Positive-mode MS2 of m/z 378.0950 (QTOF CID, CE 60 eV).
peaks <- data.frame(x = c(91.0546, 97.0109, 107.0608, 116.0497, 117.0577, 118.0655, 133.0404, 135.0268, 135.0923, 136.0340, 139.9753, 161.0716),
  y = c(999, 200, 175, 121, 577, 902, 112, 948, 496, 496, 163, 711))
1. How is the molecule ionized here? [M+H]+
2. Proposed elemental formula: C17H19N3O3S2
3. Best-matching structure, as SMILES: CC1CC(NC(=O)Nc2cccc(C3CC3)n2)c2ccsc2S1(=O)=O
